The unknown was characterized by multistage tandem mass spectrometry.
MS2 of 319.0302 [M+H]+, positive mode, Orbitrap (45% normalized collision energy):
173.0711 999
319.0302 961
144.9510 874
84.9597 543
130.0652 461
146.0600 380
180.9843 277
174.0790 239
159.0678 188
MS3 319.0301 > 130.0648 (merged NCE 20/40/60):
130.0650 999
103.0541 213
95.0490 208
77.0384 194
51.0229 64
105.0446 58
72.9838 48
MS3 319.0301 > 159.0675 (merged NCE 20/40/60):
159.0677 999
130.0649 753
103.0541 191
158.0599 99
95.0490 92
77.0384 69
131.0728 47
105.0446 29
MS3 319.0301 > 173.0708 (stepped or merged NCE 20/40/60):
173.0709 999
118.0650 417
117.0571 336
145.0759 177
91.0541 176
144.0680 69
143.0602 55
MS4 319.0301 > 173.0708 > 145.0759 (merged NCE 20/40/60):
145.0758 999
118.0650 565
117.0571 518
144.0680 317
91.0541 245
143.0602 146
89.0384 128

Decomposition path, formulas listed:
C15H12ClN2O2S+ -(C6H4ClNO2S)-> C9H8N+
C15H12ClN2O2S+ -(C5H3ClOS)-> C10H9N2O+ -(CO)-> C9H9N2+
1. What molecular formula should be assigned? C15H11ClN2O2S
2. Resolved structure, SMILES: n1ccc(CNC(=O)c2ccc(Cl)s2)cc1-c1ccco1
